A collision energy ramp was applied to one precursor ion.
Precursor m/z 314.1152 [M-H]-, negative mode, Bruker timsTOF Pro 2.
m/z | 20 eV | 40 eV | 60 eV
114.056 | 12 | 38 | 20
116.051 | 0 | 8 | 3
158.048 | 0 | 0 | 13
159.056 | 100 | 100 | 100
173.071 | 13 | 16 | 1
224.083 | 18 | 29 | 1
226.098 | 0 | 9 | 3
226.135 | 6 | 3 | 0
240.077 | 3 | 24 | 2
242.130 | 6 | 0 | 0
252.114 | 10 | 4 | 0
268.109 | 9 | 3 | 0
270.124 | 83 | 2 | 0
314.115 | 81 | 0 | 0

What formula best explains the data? C16H17N3O4
Q: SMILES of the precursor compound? c1nc2c(C)cccc2c(=O)n1CC(=O)N1CCCC1C(=O)O
Identified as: (2R)-1-[2-(8-methyl-4-oxo-3,4-dihydroquinazolin-3-yl)acetyl]pyrrolidine-2-carboxylic acid
